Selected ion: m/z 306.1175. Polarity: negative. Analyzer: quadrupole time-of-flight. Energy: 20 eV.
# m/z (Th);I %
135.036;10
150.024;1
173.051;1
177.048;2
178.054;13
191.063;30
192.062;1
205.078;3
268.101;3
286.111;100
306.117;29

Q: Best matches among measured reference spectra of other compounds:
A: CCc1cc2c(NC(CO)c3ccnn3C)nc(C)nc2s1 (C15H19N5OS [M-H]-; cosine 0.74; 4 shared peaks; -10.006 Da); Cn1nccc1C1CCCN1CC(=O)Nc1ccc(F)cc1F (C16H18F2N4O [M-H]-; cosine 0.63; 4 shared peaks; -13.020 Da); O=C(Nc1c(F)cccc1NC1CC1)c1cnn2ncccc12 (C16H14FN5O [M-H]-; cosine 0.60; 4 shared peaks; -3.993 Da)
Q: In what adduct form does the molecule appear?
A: [M-H]-
Q: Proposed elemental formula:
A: C14H15F2N5O
Q: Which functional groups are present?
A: lactam; aniline nitrogen; benzene ring; aryl fluoride
Q: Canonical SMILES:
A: O=C1CCN(Cc2ncnn2CCF)c2ccc(F)cc2N1
